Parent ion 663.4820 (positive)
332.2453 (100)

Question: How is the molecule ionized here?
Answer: [2M+H]+
Question: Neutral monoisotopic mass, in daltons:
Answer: 331.2372
Question: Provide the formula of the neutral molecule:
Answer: C18H29N5O
Question: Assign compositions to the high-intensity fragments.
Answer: 332.2453 C18H30N5O+
Question: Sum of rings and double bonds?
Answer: 7
Question: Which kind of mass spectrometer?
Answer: Bruker timsTOF Pro 2
Question: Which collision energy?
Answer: 20 eV
Question: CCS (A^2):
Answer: 271.5
